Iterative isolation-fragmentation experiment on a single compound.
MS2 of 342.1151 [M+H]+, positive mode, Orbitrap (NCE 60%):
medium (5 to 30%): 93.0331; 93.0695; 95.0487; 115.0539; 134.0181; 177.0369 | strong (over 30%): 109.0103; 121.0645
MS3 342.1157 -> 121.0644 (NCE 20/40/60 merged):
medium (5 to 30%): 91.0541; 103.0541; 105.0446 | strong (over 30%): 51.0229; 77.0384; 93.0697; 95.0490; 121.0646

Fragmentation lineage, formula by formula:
C19H20NO3S+ -(C11H11NO2S)-> C8H9O+
- Which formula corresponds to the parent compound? C19H19NO3S
- Connectivity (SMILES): CC(Oc1ccccc1)C(=O)NCC(c1ccsc1)c1ccco1
